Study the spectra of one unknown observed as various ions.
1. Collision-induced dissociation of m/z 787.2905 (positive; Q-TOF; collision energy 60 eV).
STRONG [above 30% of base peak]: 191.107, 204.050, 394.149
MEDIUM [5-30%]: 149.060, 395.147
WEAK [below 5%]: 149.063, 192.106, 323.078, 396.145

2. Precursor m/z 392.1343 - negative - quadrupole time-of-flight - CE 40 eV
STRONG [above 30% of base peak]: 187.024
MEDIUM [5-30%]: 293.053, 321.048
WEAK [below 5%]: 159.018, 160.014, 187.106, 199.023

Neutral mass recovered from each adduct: 393.1416 from 787.2905 as [2M+H]+; 393.1416 from 392.1343 as [M-H]-.
FORMULA	C18H18F3N5O2
FRAGMENTS	from the [2M+H]+ precursor, 394.149 C18H19F3N5O2+, 204.050 C6H5F3N5+, 191.107 C12H15O2+, 149.060 C9H9O2+
SMILES	CC(C)C(Nc1ccc2nnc(C(F)(F)F)n2n1)c1ccc2c(c1)OCCO2
